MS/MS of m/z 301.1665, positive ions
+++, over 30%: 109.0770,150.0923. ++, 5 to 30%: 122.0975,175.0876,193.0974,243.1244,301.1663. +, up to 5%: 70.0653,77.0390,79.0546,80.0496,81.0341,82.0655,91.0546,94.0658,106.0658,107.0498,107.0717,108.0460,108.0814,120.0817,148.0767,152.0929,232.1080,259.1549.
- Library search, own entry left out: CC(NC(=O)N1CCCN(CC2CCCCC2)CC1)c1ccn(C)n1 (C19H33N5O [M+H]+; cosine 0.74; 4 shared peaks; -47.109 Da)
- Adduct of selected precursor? [M+H-CH3OH]+
- So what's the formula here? C17H24N4O3
- Which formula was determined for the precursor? C16H21N4O2+
- Major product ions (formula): 243.1244 C13H15N4O+; 193.0974 C10H13N2O2+; 175.0876 C10H11N2O+; 150.0923 C9H12NO+; 122.0975 C8H12N+; 109.0770 C6H9N2+; 107.0498 C7H7O+; 94.0658 C6H8N+
- Assigned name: 2-[5-(methoxymethyl)furan-2-yl]-N-[2-(1-methyl-1H-pyrazol-5-yl)ethyl]pyrrolidine-1-carboxamide
- Propose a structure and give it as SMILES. COCc1ccc(C2CCCN2C(=O)NCCc2ccnn2C)o1
- Which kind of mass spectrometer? Bruker timsTOF Pro 2
- CE: stepped 20/40/60 eV
- CCS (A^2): 159.7
